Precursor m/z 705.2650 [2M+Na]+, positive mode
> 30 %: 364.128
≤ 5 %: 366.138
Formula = C18H19N3O4
Fragments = 364.128 C18H19N3NaO4+
Instrument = Bruker timsTOF Pro 2
Collision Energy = 40 eV
Ccs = 262.7
